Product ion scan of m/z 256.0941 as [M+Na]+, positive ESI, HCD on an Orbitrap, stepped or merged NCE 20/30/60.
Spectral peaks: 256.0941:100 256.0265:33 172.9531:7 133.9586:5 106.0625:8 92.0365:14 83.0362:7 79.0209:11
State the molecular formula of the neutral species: C13H15NO3. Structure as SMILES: CC1(C(=O)O)CCCN1C(=O)c1ccccc1.
